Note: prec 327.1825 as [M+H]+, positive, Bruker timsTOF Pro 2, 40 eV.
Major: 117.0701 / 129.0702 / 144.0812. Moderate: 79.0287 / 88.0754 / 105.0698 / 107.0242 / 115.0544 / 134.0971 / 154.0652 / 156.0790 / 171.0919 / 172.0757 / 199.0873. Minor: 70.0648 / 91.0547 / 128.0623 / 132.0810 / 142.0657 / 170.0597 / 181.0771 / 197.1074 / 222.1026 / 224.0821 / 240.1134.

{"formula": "C18H22N4O2", "smiles": "Cc1ccc(C(CNc2oc(C)nc2C#N)N2CCOCC2)cc1"}
